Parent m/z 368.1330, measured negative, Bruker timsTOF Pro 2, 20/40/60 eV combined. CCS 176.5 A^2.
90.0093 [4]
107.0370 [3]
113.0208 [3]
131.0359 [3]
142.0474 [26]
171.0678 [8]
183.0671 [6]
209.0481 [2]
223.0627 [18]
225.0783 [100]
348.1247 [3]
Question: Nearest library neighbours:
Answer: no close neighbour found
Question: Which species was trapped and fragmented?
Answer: [M-H]-
Question: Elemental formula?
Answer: C19H17F2N5O
Question: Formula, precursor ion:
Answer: C19H16F2N5O-
Question: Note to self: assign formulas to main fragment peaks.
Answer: 225.0783 C12H9N4O-; 223.0627 C12H7N4O-; 142.0474 C7H6F2N-
Question: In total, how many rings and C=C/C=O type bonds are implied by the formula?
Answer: 13
Question: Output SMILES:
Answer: c1nn2c(C)c(CCC(=O)N(C)c3cc(F)ccc3F)c(C)nc2c1C#N
